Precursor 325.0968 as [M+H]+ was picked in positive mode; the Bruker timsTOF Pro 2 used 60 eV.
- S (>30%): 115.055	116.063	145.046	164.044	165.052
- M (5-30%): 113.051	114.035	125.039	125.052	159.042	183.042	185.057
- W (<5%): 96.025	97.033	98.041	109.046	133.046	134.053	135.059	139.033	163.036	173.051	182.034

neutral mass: 324.0886
formula: C16H12F4N2O
smiles: O=C(Nc1ccncc1F)C1(c2ccc(C(F)(F)F)cc2)CC1
